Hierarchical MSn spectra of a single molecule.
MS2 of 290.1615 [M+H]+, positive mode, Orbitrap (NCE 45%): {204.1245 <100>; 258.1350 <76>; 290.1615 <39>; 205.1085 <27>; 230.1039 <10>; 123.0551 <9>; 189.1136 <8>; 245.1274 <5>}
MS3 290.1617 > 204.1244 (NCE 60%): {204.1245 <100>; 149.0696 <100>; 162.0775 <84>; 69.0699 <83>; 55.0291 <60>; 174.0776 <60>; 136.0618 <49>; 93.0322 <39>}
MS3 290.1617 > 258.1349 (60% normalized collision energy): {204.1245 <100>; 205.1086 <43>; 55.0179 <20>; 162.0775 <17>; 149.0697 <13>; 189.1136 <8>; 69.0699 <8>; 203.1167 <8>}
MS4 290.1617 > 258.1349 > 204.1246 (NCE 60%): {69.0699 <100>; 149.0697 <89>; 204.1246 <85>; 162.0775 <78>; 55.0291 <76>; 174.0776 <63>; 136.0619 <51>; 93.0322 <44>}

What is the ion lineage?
C14H20N5O2+ -(C4H6O2)-> C10H14N5+
C14H20N5O2+ -(CH4O)-> C13H16N5O+ -(C3H2O)-> C10H14N5+
- Predicted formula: C14H19N5O2
- Putative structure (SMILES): c1(C2CCCC2)ncc(-c2noc(CCOC)n2)c(N)n1
